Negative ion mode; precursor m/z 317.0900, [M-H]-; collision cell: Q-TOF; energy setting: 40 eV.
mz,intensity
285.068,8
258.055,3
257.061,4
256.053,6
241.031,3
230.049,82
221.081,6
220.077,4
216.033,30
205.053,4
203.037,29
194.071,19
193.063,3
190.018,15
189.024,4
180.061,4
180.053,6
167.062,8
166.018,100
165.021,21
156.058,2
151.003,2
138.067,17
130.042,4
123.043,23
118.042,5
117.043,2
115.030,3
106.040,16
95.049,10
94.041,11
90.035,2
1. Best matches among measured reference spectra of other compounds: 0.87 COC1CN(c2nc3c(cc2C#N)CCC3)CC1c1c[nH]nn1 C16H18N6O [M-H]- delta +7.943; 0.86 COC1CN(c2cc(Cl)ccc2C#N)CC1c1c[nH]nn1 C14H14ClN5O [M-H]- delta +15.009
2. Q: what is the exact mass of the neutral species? 318.0996
3. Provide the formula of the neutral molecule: C14H15ClN6O
4. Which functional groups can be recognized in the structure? methoxy; nitrile; pyridine; pyrrolidine; aryl chloride
5. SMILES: N1(c2nc(C)c(C#N)cc2Cl)CC(OC)C(c2c[nH]nn2)C1
